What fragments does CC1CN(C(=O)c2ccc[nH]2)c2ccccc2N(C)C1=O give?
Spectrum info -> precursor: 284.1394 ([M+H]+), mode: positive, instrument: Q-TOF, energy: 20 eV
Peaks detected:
(94.0286,86)  (135.0918,21)  (161.0717,13)  (173.1079,100)  (191.1181,96)  (198.1026,5)  (284.1378,2)
CCS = 161.7
